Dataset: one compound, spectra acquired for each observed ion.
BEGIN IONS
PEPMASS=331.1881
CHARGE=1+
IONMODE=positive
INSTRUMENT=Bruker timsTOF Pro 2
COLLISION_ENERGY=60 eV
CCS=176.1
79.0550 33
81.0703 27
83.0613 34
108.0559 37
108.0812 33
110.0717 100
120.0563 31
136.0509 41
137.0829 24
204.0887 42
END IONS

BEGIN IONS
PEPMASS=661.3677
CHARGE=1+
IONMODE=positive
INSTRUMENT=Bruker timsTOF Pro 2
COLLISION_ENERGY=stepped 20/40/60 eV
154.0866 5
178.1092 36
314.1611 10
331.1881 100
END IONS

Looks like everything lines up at 330.1808 from 331.1881 as [M+H]+; 330.1802 from 661.3677 as [2M+H]+ neutral.
Which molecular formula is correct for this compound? C16H22N6O2
Main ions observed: from the [2M+H]+ precursor, 331.1881 C16H23N6O2+, 314.1611 C16H20N5O2+, 178.1092 C8H12N5+, 154.0866 C8H12NO2+
Annotated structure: CCC1CC(C(=O)Nc2cn(C)nc2-c2cnn(C)c2)CC(=O)N1
